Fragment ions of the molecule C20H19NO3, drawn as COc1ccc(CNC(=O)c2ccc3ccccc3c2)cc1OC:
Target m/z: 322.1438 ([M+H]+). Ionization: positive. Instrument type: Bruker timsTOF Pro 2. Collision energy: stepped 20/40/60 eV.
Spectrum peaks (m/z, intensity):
```text
151.0761 (100%) C9H11O2+
107.0494 (16%) C7H7O+
155.0499 (13%) C11H7O+
127.0549 (5%) C10H7+
108.0571 (5%) C7H8O+
135.0448 (5%) C8H7O2+
91.0545 (4%) C7H7+
90.0461 (3%) C7H6+
106.0413 (3%) C7H6O+
77.0386 (2%) C6H5+
105.0343 (2%) C7H5O+
```
Collision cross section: 182.2
